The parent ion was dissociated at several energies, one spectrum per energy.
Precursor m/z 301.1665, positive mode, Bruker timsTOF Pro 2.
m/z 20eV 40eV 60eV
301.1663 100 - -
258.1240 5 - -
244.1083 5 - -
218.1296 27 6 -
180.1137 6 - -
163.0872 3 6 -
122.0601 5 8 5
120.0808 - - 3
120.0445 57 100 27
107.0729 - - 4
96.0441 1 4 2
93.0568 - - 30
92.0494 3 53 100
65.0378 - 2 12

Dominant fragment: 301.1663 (C16H21N4O2+) at low energy, 92.0494 (C6H6N+) at high energy.
Note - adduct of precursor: [M+H]+. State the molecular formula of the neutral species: C16H20N4O2. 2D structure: Cc1ccc(C(=O)N2CCN(Cc3cc(C)no3)CC2)cn1.
